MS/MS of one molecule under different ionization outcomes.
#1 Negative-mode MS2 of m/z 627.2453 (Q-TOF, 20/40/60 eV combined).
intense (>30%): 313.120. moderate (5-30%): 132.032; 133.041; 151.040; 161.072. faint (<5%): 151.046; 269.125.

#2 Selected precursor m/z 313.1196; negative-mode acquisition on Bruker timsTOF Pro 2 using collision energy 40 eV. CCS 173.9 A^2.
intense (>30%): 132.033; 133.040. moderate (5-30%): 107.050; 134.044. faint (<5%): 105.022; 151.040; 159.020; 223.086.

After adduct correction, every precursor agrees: 314.1263 from 627.2453 as [2M-H]-, 314.1269 from 313.1196 as [M-H]-.
Which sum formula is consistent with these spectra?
C17H18N2O4
Peak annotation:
from the [2M-H]- precursor, 313.120 C17H17N2O4-; 161.072 C9H9N2O-; 151.040 C8H7O3-; 133.041 C7H5N2O-
What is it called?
6-[(5-cyano-2-ethoxyphenyl)carbamoyl]cyclohex-3-ene-1-carboxylic acid
What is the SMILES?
CCOc1ccc(C#N)cc1NC(=O)C1CC=CCC1C(=O)O
